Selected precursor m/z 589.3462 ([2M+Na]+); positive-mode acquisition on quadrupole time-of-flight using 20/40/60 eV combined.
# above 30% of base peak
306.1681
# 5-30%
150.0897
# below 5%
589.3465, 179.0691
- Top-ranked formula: C15H25NO4
- Connectivity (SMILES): CC(C)CC(CC(=O)O)C(=O)N1CCOCC2(CC2)C1
- Which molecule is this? 5-methyl-3-{5-oxa-8-azaspiro[2.6]nonane-8-carbonyl}hexanoic acid
